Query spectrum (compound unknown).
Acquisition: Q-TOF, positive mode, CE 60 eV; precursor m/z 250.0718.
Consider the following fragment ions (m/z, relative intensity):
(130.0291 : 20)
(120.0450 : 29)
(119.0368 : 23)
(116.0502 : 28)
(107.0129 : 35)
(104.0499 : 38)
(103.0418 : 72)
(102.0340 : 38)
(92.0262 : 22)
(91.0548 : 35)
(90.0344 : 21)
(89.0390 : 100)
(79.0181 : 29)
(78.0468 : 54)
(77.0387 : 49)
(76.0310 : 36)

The [M+H]+ assignment implies a neutral mass of 250.0718 - 1.0073 = 249.0645 Da.
Elemental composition C12H11NO5 (+3.2 ppm, RDBE 8), picked from 17 formulas within 10 ppm.
Taking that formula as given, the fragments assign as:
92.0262 C6H4O+, loss of C6H8NO4
91.0548 C7H7+, loss of C5H5NO5
89.0390 C7H5+, loss of C5H7NO5
78.0468 C6H6+, loss of C6H6NO5
77.0387 C6H5+, loss of C6H7NO5; phenyl
76.0310 C6H4+, loss of C6H8NO5
Compound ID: 5-(2,5-dimethoxyphenyl)-1,2-oxazole-3-carboxylic acid; molecular formula C12H11NO5; SMILES COc1ccc(OC)c(-c2cc(C(=O)O)no2)c1
